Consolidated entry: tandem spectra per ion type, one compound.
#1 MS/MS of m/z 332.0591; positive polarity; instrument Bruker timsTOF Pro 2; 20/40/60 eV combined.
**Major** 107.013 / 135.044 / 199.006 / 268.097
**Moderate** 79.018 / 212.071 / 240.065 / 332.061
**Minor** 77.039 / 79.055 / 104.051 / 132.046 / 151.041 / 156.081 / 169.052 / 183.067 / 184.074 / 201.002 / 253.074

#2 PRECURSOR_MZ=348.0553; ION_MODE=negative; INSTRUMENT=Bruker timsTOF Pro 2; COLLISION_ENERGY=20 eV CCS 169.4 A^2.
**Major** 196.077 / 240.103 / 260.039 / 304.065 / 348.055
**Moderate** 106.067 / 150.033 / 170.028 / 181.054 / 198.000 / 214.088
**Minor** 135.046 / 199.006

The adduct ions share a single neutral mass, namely 349.0624 from 332.0591 as [M+H-H2O]+; 349.0626 from 348.0553 as [M-H]-.
FORMULA	C16H15NO6S
FRAGMENTS	from the [M-H]- precursor, 304.065 C15H14NO4S-, 260.039 C13H10NO3S-, 199.006 C8H7O4S-, 170.028 C7H8NO2S-, 106.067 C7H8N-
NAME	2-(N-methyl-2,3-dihydro-1,4-benzodioxine-5-sulfonamido)benzoic acid
SMILES	c1ccc(N(C)S(=O)(=O)c2cccc3c2OCCO3)c(C(=O)O)c1
